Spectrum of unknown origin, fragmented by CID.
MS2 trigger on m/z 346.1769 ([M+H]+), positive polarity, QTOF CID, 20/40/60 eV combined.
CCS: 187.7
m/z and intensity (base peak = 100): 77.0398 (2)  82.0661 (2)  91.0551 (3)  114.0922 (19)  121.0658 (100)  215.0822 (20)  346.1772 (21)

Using [M+H]+, the arithmetic 346.1769 - 1.0073 gives 345.1696 Da for M.
Within 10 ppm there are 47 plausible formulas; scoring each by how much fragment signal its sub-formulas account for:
C11H23N9O2S +0.2 ppm, 100%
C15H24FN3O5 -1.1 ppm, 100%
C18H23N3O4 +2.2 ppm, 100%
C16H28NO5P -2.6 ppm, 100%
C17H28ClNO4 -3.1 ppm, 100%
Parsimony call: C18H23N3O4 (+2.2 ppm, RDBE 9) beats C11H23N9O2S, which covers the fragments equally but needs more heteroatom kinds.
Proposed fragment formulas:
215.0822 C12H11N2O2+, loss of C6H13NO2
121.0658 C8H9O+, loss of C10H15N3O3; methoxybenzyl
114.0922 C6H12NO+, loss of C12H12N2O3
Substructure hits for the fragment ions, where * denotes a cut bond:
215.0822 *C(=O)c1cnn(Cc2ccc(OC)cc2)c1
121.0658 *Cc1ccc(OC)cc1
114.0922 *CC1CC(OC)CN1*
Assigned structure COc1ccc(Cn2cc(C(=O)N3CC(OC)CC3CO)cn2)cc1; molecular formula C18H23N3O4.
